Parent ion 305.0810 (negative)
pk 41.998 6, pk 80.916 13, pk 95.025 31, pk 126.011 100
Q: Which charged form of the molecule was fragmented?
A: [M-H]-
Q: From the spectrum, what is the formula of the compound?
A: C14H15ClN4O2
Q: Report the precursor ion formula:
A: C14H14ClN4O2-
Q: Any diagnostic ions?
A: 41.998 = cyanate
Q: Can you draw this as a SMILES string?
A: O=C(NCCCn1ncccc1=O)Nc1ccc(Cl)cc1
Q: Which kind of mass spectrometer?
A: Orbitrap ID-X
Q: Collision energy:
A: NCE 60%
